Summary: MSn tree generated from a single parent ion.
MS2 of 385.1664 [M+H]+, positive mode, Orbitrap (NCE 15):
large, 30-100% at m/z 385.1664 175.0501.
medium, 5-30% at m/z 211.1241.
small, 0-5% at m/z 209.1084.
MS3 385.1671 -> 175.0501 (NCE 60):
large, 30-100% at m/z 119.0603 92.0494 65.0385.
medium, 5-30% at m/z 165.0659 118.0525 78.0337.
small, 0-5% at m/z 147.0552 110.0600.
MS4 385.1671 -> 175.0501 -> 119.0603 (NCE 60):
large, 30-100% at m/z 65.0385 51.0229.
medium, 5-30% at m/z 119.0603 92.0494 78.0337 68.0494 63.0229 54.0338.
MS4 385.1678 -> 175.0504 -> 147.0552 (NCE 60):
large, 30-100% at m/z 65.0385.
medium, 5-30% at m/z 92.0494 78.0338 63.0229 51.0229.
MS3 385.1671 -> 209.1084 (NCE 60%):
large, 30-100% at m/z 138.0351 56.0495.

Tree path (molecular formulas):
C20H22FN4O3+ -(C11H15FN2O)-> C9H7N2O2+ -(C2O2)-> C7H7N2+
C20H22FN4O3+ -(C11H15FN2O)-> C9H7N2O2+ -(CO)-> C8H7N2O+
C20H22FN4O3+ -(C9H8N2O2)-> C11H14FN2O+
Q: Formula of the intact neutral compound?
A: C20H21FN4O3
Q: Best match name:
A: 6-[4-(4-fluoro-2-methoxyphenyl)piperazine-1-carbonyl]-1-methyl-2,3-dihydro-1H-1,3-benzodiazol-2-one
Q: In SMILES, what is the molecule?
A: COc1cc(F)ccc1N1CCN(C(=O)c2ccc3[nH]c(=O)n(C)c3c2)CC1
